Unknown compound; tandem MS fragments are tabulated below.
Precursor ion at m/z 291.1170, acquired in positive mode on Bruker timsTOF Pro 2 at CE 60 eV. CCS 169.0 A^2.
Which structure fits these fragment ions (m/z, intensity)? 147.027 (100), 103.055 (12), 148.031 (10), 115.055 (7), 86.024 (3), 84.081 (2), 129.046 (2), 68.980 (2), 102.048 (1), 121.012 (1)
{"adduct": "[M+H]+", "formula": "C15H18N2O2S", "smiles": "c1c(CNC(=O)N2CC(O)CC2C)sc2ccccc12"}
